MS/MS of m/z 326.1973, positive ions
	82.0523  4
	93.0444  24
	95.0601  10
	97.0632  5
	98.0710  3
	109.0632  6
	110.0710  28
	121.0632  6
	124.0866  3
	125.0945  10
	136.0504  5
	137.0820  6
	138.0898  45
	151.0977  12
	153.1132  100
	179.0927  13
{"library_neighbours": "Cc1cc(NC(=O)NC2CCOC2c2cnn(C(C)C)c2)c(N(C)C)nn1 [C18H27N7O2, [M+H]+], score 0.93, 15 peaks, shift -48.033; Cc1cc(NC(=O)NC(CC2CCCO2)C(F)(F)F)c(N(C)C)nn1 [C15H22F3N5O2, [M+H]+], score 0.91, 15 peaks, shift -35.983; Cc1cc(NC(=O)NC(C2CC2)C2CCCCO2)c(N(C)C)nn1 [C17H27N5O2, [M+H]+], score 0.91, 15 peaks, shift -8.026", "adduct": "[M+H]+", "candidate_formulas": "C18H23N5O (-0.7 ppm), C15H32FNOS2 (-2.8 ppm), C15H29F2NO2S (+4.0 ppm); 10 CHNOPSFCl formulas within 5 ppm", "formula": "C18H23N5O", "smiles": "Cc1cc(NC(=O)NC2Cc3ccccc3C2C)c(N(C)C)nn1", "instrument": "Orbitrap ID-X", "collision_energy": "NCE 60"}
